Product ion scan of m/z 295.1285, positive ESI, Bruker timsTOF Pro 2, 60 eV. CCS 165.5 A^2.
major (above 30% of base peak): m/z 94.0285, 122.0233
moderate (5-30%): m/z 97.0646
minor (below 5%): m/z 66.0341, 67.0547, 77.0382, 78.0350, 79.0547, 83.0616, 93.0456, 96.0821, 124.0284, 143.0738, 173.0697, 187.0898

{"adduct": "[M+H]+", "formula": "C14H18N2O5", "fragments": "122.0233 C6H4NO2+; 97.0646 C6H9O+; 94.0285 C5H4NO+; 66.0341 C4H4N+", "rdbe": "7", "smiles": "COC(=O)C1(CNC(=O)c2cccnc2O)CCOCC1"}
